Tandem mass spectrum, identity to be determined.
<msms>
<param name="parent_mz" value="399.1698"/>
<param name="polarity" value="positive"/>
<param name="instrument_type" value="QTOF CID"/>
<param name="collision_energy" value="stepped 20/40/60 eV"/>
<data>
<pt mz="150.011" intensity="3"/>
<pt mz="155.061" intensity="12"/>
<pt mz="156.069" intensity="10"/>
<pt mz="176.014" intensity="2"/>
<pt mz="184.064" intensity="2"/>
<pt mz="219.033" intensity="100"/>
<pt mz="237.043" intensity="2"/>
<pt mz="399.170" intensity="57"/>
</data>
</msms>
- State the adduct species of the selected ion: [M+H]+
- Molecule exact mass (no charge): 398.1622
- Write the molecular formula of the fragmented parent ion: C20H24ClN6O+
- Fragment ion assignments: 219.033 C11H8ClN2O+, 156.069 C10H8N2+, 155.061 C10H7N2+
- Any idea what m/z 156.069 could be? C10H8N2+
- What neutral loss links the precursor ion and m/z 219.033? C9H16N4
- Based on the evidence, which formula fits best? C20H23ClN6O
- Sum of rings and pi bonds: 12
- Please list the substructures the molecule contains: amide, benzene ring, piperidine, pyrazole, aryl chloride
- Output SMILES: CCc1nc(C2CCN(C(=O)c3cc(C)n(-c4ccccc4Cl)n3)CC2)n[nH]1
